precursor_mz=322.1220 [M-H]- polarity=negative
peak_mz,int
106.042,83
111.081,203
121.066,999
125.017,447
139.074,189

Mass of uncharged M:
323.1288
Suggest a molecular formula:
C17H22ClNO3
Rings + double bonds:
7
Propose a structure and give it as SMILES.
Cc1cc(Cl)ccc1C(=O)NCC12CCC(CO)(CC1)OC2
Instrument:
Bruker timsTOF Pro 2
Which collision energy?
60 eV
CCS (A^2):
181.5
